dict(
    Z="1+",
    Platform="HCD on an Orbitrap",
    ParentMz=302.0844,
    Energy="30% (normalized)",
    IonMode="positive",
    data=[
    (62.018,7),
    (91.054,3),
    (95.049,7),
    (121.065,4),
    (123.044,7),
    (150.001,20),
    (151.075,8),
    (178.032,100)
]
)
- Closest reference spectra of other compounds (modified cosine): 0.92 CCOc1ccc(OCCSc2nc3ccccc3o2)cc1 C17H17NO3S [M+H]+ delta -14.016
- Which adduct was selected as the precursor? [M+H]+
- Neutral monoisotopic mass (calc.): 301.0773
- Give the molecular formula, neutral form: C16H15NO3S
- Structural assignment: COc1ccccc1OCCSc1nc2ccccc2o1
